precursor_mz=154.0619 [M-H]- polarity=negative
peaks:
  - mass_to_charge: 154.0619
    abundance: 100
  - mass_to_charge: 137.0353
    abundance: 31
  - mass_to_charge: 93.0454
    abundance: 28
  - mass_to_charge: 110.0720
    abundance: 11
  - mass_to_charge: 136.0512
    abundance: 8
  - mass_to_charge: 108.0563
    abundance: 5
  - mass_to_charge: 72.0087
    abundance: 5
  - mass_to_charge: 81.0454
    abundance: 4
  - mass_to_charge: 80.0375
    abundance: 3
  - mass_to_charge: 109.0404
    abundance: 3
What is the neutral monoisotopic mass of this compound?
155.0695
Which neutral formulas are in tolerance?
C6H9N3O2 (-1.9 ppm)
So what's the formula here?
C6H9N3O2
Hydrogen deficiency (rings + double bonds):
4
Name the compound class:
Carboxylic acids and derivatives / Amino acids, peptides, and analogues
Structure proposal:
NC(Cc1cnc[nH]1)C(=O)O
Exam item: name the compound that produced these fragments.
L-histidine
In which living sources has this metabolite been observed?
Caenorhabditis elegans, Phaseolus vulgaris and 14 more
Instrument:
Orbitrap ID-X
CE:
NCE 20%
